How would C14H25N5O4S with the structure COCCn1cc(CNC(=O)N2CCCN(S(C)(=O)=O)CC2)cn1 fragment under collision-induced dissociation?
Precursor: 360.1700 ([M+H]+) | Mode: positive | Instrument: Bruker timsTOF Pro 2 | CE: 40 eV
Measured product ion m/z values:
70.066 = 0.02 "C4H8N+"
81.046 = 0.17 "C4H5N2+"
95.061 = 0.23 "C5H7N2+"
99.092 = 0.02 "C5H11N2+"
101.108 = 0.10 "C5H13N2+"
107.061 = 0.04 "C6H7N2+"
109.077 = 0.02 "C6H9N2+"
126.079 = 0.21
127.087 = 0.72 "C6H11N2O+"
136.043 = 0.03 "C4H10NO2S+"
139.087 = 1.00 "C7H11N2O+"
141.066 = 0.02
150.067 = 0.07 "C7H8N3O+"
177.033 = 0.10
179.086 = 0.19
182.093 = 0.13 "C8H12N3O2+"
205.065 = 0.35 "C7H13N2O3S+"
Collision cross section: 174.4
